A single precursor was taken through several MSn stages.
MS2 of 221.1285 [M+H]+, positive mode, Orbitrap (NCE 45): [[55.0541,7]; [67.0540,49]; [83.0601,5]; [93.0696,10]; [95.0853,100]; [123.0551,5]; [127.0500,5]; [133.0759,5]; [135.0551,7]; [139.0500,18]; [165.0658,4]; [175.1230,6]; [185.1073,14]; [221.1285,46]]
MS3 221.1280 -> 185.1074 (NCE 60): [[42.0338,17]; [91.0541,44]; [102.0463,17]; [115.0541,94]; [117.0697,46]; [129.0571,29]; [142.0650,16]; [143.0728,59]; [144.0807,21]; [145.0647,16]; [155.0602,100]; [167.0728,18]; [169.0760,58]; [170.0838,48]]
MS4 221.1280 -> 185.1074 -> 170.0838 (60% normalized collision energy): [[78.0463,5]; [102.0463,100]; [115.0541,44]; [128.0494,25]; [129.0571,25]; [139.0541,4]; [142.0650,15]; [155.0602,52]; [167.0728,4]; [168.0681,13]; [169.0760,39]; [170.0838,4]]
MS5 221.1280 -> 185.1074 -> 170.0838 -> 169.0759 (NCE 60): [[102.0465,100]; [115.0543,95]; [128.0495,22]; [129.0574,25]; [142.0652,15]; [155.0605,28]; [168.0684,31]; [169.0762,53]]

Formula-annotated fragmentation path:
C12H17N2O2+ -(H4O2)-> C12H13N2+ -(CH3)-> C11H10N2+ -(H)-> C11H9N2+
{"formula": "C12H16N2O2", "smiles": "Cn1cc(C(=O)O)c(C2CC3CCC2C3)n1"}
